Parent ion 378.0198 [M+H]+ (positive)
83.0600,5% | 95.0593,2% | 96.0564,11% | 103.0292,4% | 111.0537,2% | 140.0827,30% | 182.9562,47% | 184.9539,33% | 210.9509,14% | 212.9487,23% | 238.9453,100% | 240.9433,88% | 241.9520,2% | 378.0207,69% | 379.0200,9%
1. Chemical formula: C14H12BrN5O3
2. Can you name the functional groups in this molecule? lactam; benzene ring; imidazole; aryl bromide
3. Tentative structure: C1(c2noc(-c3cc(Br)cc4[nH]c(=O)[nH]c34)n2)CCC(=O)NC1
4. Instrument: Bruker timsTOF Pro 2
5. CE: stepped 20/40/60 eV
6. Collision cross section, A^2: 171.6
